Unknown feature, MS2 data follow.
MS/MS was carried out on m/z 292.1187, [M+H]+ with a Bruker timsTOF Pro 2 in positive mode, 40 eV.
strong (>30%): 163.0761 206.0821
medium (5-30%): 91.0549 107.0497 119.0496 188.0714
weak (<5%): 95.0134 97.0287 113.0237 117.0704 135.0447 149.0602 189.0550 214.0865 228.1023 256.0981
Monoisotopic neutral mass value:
291.1107
Q: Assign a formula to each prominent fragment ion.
206.0821 C11H12NO3+, 163.0761 C10H11O2+, 91.0549 C7H7+
To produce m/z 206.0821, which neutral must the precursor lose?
C4H6O2
Molecular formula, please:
C15H17NO5
Tentative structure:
OC(=O)C1(C(=O)NCCc2ccc3c(c2)OCCO3)CC1
